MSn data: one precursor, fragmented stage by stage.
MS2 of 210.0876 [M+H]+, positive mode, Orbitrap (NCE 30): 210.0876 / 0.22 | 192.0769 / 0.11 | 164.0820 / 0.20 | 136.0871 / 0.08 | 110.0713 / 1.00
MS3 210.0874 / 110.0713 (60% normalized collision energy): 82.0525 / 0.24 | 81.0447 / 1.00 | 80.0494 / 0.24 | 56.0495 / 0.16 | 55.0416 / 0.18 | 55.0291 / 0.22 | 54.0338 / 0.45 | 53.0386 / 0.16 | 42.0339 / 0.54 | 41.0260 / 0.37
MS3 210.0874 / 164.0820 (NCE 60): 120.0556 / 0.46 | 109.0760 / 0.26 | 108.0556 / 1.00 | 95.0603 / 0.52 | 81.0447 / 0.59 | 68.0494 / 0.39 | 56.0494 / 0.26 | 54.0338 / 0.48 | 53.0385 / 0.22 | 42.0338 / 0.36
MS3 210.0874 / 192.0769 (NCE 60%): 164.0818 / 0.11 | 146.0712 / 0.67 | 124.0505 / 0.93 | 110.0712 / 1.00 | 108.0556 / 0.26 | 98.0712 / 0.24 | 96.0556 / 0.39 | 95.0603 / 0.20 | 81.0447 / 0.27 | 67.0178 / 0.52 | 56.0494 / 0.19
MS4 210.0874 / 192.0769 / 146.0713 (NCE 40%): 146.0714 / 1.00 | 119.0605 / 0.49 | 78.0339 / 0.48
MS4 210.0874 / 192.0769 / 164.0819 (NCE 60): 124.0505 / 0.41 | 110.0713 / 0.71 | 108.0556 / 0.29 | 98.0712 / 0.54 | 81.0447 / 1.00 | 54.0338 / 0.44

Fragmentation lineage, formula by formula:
C9H12N3O3+, minus C4H4O3 gives C5H8N3+
C9H12N3O3+, minus CH2O2 gives C8H10N3O+
C9H12N3O3+, minus H2O gives C9H10N3O2+, minus CH2O2 gives C8H8N3+
C9H12N3O3+, minus H2O gives C9H10N3O2+, minus CO gives C8H10N3O+
1. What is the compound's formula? C9H11N3O3
2. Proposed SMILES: Cn1ccc(N2CC(C(=O)O)CC2=O)n1
